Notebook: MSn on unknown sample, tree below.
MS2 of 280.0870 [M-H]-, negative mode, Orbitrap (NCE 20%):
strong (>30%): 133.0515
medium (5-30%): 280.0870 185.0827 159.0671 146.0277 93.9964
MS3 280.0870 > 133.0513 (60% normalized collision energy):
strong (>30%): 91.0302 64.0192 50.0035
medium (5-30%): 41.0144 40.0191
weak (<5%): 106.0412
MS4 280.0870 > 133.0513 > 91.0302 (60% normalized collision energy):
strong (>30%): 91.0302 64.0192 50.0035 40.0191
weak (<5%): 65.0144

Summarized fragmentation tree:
C11H14N5O2S- -(C5H9NO2S)-> C6H5N4- -(CH2N2)-> C5H3N2-
FORMULA: C11H15N5O2S
SMILES: CS(=O)(=O)NC1CC(Nc2ncnc3[nH]ccc23)C1
